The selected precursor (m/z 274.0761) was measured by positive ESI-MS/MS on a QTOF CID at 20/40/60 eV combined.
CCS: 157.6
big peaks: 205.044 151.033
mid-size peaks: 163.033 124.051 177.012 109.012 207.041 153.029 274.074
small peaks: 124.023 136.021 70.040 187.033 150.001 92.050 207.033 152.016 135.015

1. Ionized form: [M+H]+
2. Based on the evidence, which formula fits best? C12H11N5OS
3. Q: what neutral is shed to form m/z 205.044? C2H3N3
4. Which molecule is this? N-(1,3-benzothiazol-2-yl)-3-(1H-1,2,4-triazol-1-yl)propanamide
5. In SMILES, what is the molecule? O=C(CCn1cncn1)Nc1nc2ccccc2s1
